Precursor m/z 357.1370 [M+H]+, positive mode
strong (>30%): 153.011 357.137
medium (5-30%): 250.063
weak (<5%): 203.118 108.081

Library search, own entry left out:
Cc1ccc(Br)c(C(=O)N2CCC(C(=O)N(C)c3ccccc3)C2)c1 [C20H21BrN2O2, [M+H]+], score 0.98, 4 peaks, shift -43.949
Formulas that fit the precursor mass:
C20H21ClN2O2 (+1.6 ppm), C21H16N4O2 (+6.7 ppm), C14H26Cl2N2O4 (+7.8 ppm), C16H17ClN8 (+9.1 ppm); 81 CHNOPSFCl formulas within 10 ppm
Suggest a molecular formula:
C20H21ClN2O2
Top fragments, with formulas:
250.063 C13H13ClNO2+, 203.118 C12H15N2O+, 153.011 C8H6ClO+
Proposed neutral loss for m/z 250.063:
C7H9N
Functional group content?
amide; benzene ring; pyrrolidine; aryl chloride
Library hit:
1-(2-chloro-4-methylbenzoyl)-N-methyl-N-phenylpyrrolidine-3-carboxamide
Enter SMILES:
Cc1ccc(C(=O)N2CCC(C(=O)N(C)c3ccccc3)C2)c(Cl)c1
Which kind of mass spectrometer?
Bruker timsTOF Pro 2
Energy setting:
20 eV
CCS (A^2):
185.6
